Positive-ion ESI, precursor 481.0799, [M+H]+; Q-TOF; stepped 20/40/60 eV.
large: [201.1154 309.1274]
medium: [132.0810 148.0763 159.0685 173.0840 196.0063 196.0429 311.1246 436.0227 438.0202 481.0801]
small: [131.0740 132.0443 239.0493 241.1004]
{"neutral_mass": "480.0718", "fragments": "309.1274 C15H21N2O3S+, 201.1154 C13H15NO+, 196.0429 C9H10NO2S+", "formula": "C21H25BrN2O4S", "rdbe": "10", "smiles": "c1(S(=O)(=O)N(C)C)ccc2c(c1)CCCN2C(=O)CCCOc1ccc(Br)cc1"}
